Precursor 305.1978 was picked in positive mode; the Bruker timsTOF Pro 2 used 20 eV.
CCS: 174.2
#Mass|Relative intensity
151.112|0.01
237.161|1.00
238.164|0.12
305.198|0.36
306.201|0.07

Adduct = [M+H]+
Neutral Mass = 304.1899
Formula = C16H24N4O2
Rdbe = 7
Smiles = O=C1NCC(C2CCCCCC2)C(=O)N1CCn1cccn1
Name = 5-cycloheptyl-3-[2-(1H-pyrazol-1-yl)ethyl]-1,3-diazinane-2,4-dione
